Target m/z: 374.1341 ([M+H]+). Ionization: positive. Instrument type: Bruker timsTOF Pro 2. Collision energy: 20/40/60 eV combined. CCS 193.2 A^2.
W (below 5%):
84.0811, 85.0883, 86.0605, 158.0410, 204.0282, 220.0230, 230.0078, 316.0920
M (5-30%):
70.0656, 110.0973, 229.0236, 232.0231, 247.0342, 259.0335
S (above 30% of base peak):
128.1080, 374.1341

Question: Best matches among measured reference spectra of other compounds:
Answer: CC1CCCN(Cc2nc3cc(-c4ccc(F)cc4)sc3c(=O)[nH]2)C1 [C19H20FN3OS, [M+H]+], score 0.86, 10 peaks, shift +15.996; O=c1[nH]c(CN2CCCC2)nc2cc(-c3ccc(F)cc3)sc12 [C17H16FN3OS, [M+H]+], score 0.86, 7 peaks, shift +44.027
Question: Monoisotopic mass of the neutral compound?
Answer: 373.1260
Question: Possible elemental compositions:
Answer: C19H20FN3O2S (+2.1 ppm), C17H22F2NO4P (+3.7 ppm), C24H20ClNO (+9.3 ppm); 105 CHNOPSFCl formulas within 10 ppm
Question: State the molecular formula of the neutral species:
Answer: C19H20FN3O2S
Question: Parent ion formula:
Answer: C19H21FN3O2S+
Question: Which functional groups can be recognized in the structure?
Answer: tertiary amine; benzene ring; morpholine; thiophene; pyrimidine; aryl fluoride
Question: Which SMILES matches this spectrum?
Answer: CC1CN(Cc2nc3cc(-c4ccc(F)cc4)sc3c(=O)[nH]2)CC(C)O1
Question: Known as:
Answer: 2-[(2,6-dimethylmorpholin-4-yl)methyl]-6-(4-fluorophenyl)-3H,4H-thieno[3,2-d]pyrimidin-4-one
